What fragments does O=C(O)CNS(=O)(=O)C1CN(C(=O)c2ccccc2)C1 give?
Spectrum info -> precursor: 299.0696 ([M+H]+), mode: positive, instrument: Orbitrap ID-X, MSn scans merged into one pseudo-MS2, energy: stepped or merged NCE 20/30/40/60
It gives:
strong (>30%): 51.0229 77.0385 [C6H5+] 95.0490 105.0332 [C7H5O+]
medium (5-30%): 299.0699 [C12H15N2O5S+]
weak (<5%): 53.0385 114.0546 161.0343
